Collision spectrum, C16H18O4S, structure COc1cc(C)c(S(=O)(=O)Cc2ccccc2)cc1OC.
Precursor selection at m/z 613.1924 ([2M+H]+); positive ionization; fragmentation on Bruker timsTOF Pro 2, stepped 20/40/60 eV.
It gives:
high (over 30%):
242.1288	91.0540 [C7H7+]	307.0998 [C16H19O4S+]	199.0415 [C9H11O3S+]	243.1390
mid (5 to 30%):
211.1128
CCS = 229.5
